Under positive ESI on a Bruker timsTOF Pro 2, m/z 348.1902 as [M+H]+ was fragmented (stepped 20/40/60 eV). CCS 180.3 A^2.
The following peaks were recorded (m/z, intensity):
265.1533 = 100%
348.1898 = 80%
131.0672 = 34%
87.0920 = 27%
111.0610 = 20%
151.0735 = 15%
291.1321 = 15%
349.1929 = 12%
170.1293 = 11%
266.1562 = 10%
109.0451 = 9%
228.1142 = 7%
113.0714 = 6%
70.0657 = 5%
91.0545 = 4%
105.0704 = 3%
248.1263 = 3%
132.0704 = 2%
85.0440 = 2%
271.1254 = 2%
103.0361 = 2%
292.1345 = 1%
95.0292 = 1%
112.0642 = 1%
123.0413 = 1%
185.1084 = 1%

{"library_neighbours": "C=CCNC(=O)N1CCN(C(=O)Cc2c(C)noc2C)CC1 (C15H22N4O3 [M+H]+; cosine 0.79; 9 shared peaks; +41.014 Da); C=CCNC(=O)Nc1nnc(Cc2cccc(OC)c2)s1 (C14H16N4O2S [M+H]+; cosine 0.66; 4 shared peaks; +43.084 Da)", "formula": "C16H24F3N3O2", "fragments": "291.1321 C13H18F3N2O2+; 265.1533 C12H20F3N2O+; 151.0735 C7H10F3+; 131.0672 C7H9F2+; 87.0920 C4H11N2+", "diagnostic_ions": "70.0657 = pyrrolinium (proline/pyrrolidine immonium)", "smiles": "O=C(NC1CC1)NC1CCN(C(=O)C2CCCC(C(F)(F)F)C2)C1", "name": "3-cyclopropyl-1-{1-[3-(trifluoromethyl)cyclohexanecarbonyl]pyrrolidin-3-yl}urea"}
